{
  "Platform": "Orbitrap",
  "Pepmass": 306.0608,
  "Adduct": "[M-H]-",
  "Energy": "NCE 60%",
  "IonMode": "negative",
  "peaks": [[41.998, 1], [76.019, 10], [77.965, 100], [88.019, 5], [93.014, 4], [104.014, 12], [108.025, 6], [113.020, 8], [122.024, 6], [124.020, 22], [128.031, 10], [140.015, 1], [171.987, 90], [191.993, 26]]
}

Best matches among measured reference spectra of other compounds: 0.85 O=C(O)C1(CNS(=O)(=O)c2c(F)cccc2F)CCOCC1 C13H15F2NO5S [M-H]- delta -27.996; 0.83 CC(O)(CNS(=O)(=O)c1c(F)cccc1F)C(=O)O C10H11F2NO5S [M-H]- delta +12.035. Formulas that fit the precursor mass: C13H16F3NS2 (+1.5 ppm), C12H15F2NO4S (-3.0 ppm), C16H7F2N5 (+3.7 ppm); 27 CHNOPSFCl formulas within 5 ppm. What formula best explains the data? C12H15F2NO4S. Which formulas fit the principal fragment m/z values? 113.020 C6H3F2-; 93.014 C6H2F-; 77.965 NO2S-. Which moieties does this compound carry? carboxylic acid; sulfonamide; benzene ring; aryl fluoride. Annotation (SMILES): CCC(C)(CNS(=O)(=O)c1ccc(F)cc1F)C(=O)O.
